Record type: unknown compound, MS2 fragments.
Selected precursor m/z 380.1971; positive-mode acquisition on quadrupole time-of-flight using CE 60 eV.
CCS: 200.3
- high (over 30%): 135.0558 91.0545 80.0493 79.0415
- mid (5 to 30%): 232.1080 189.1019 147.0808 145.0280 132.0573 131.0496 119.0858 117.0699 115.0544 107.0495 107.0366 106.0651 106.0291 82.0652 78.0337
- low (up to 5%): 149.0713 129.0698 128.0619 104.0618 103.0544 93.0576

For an [M+H]+ ion, the uncharged species has mass 380.1971 - 1.0073 = 379.1898 Da.
Candidates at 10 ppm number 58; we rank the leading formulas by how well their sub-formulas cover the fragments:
C22H25N3O3 +0.6 ppm, 100%
C15H25N9OS -1.2 ppm, 100%
C19H26FN3O4 -2.4 ppm, 100%
Equal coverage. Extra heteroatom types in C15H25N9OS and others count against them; C22H25N3O3 stands (+0.6 ppm, RDBE 12).
Key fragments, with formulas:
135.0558 C7H7N2O+, loss of C15H19NO2
115.0544 C9H7+, loss of C13H19N3O3
91.0545 C7H7+, loss of C15H19N3O3
80.0493 C5H6N+, loss of C17H20N2O3
79.0415 C5H5N+, loss of C17H21N2O3
Matched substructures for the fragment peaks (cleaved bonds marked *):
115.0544 *c1ccccc1C1(*)CC1
80.0493 *c1ccncc1
79.0415 *c1ccncc1
The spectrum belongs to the C22H25N3O3 compound COc1ccccc1C1(C(=O)NC2CCN(C(=O)c3ccncc3)CC2)CC1.
